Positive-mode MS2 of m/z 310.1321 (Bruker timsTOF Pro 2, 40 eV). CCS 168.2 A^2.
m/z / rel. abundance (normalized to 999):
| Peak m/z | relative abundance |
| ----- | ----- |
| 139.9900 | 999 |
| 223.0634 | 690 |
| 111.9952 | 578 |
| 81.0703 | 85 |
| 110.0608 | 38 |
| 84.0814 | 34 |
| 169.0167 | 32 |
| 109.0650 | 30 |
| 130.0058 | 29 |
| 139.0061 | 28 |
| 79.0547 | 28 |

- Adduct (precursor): [M+H]+
- Neutral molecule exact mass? 309.1244
- Possible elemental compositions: C10H17F2N5O4 (-0.1 ppm), C15H20ClN3O2 (+1.4 ppm), C21H15N3 (-5.7 ppm); 33 CHNOPSFCl formulas within 10 ppm
- Determine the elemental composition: C15H20ClN3O2
- Key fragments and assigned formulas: 223.0634 C11H12ClN2O+; 139.9900 C6H3ClNO+; 111.9952 C5H3ClN+; 110.0608 C6H8NO+; 81.0703 C6H9+
- Give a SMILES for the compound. CCNC(=O)CC1CCCCN1C(=O)c1ncccc1Cl
